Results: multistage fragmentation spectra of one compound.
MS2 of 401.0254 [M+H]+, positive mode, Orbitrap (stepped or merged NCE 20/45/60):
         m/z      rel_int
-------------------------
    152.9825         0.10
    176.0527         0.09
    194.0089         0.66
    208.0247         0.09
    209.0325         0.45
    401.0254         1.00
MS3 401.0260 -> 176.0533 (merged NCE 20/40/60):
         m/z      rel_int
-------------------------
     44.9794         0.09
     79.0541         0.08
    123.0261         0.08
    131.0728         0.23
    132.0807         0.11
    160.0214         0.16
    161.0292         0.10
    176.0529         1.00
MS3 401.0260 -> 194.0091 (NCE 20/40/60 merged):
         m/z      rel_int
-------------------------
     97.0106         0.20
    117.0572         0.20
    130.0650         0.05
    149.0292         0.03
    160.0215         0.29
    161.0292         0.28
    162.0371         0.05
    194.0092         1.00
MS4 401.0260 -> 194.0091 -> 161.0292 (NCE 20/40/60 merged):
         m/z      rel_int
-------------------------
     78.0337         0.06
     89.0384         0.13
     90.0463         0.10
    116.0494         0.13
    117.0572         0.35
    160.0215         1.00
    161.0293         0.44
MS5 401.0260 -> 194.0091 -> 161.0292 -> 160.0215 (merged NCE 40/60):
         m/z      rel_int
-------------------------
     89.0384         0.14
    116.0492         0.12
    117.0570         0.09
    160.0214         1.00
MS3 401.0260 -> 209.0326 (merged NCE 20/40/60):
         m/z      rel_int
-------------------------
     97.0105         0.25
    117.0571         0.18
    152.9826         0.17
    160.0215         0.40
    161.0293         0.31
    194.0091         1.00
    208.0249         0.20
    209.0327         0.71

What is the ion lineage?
C16H15F2N2O2S3+ -(C7H7F2NO2S)-> C9H8NS2+ -(HS)-> C9H7NS+ -(H)-> C9H6NS+
C16H15F2N2O2S3+ -(C6H4F2NO2S)-> C10H11NS2+
MolecularFormula:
C16H14F2N2O2S3
Report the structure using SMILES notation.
n1c(-c2cc(S(=O)(=O)Nc3ccc(F)cc3F)c(C)s2)csc1CC
